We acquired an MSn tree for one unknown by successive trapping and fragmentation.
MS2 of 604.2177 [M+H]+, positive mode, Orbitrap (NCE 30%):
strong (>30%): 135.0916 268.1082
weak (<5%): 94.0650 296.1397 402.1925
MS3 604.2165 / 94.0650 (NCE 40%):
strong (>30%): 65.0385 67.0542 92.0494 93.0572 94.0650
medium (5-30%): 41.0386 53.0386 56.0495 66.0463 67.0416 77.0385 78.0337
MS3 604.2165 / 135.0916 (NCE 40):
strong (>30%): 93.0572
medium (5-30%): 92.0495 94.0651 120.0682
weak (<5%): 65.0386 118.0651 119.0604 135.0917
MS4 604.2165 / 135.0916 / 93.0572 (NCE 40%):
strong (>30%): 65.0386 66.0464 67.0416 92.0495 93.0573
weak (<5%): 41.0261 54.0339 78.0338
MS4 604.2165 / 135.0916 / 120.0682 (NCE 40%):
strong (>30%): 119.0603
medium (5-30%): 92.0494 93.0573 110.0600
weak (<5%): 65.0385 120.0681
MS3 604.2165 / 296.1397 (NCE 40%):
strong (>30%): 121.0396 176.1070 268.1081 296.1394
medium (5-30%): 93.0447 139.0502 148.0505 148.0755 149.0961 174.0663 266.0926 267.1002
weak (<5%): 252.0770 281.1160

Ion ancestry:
C32H29F3N5O4+, minus C26H21F3N4O4 gives C6H8N+
C32H29F3N5O4+, minus C24H18F3N3O4 gives C8H11N2+, minus C2H4N gives C6H7N+
C32H29F3N5O4+, minus C24H18F3N3O4 gives C8H11N2+, minus CH3 gives C7H8N2+
C32H29F3N5O4+, minus C15H11F3N2O2 gives C17H18N3O2+
What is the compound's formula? C32H28F3N5O4. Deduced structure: CCOc1ccc(-n2c(C(C)N(Cc3cccnc3)C(=O)Cc3ccc(OC(F)(F)F)cc3)nc3ncccc3c2=O)cc1.
